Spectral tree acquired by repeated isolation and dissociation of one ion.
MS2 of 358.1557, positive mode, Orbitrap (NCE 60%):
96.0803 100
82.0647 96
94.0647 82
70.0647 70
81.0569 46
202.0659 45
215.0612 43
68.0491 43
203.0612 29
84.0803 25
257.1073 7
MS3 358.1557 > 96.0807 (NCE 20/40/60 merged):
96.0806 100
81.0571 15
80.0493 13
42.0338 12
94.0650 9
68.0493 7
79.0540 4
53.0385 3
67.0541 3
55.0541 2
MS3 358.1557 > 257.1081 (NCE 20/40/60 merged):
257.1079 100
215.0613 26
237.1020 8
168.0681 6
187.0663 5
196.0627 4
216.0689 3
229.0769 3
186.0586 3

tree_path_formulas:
C19H21FN3O3+ -(C13H11FN2O3)-> C6H10N+
C19H21FN3O3+ -(C4H7NO2)-> C15H14FN2O+
{"adduct": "[M+H]+", "formula": "C19H20FN3O3", "class": "Organoheterocyclic compounds > Quinolines and derivatives > Quinoline carboxylic acids", "smiles": "CN1CC2CC1CN2c1cc2c(cc1F)c(=O)c(C(=O)O)cn2C1CC1", "name": "Danofloxacin"}
